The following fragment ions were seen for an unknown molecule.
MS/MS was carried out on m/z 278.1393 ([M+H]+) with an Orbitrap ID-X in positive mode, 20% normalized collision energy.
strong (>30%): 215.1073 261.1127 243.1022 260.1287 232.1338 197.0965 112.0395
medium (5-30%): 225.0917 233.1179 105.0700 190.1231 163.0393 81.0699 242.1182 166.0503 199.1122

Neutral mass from [M+H]+: 278.1393 - 1.0073 = 277.1320 Da.
Of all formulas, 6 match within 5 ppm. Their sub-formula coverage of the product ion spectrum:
C8H19N7O2S -0.3 ppm, 10%
C12H20FNO5 -1.9 ppm, 7%
C15H19NO4 +2.2 ppm, 73%
C16H15N5 -2.6 ppm, 5%
C13H21F2NOS +3.0 ppm, 50%
Second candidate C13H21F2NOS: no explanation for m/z 215.1073. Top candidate C15H19NO4: C14H15O2+.
Assigned: C15H19NO4; ppm error +2.2; rings + double bonds 7.
Going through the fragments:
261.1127 C15H17O4+, loss of ammonia (H3N)
260.1287 C15H18NO3+, loss of water (H2O)
243.1022 C15H15O3+, loss of H5NO
233.1179 C14H17O3+, loss of formamide (or NH3 + CO) (CH3NO)
232.1338 C14H18NO2+, loss of formic acid (or H2O + CO) (CH2O2)
225.0917 C15H13O2+, loss of H7NO2
215.1073 C14H15O2+, loss of CH5NO2
197.0965 C14H13O+, loss of CH7NO3
112.0395 C5H6NO2+, loss of C10H14O2
Q: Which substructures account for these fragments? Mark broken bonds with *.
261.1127 *C(=O)C(C)=CC(=O)CC12C(=O)OC3(C)CCC1CC32
260.1287 *C(=O)C1(CC(=O)C=C(C)C(N)=O)C2CCC(*)(C)C1C2
233.1179 *C(C)=CC(=O)CC12C(=O)OC3(C)CCC1CC32
232.1338 *C1(C)CCC2CC1C2(*)CC(=O)C=C(C)C(N)=O
Output: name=Pinthunamide; formula=C15H19NO4; smiles=CC(=CC(=O)CC12C(=O)OC3(C)CCC1CC32)C(N)=O
